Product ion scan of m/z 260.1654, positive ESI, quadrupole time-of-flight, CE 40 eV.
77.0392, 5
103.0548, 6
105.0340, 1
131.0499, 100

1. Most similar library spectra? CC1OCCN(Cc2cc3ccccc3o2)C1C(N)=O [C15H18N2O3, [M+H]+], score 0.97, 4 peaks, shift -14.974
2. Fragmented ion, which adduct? [M+H]+
3. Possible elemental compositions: C16H21NO2 (+3.5 ppm), C6H19F2N7O2 (+5.0 ppm), C11H21F4NO (+8.5 ppm); 8 CHNOPSFCl formulas within 10 ppm
4. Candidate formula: C16H21NO2
5. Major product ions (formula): 131.0499 C9H7O+; 103.0548 C8H7+; 77.0392 C6H5+
6. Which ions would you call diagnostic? 77.0392 = phenyl
7. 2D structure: CC(C)OC1CC(NCc2cc3ccccc3o2)C1
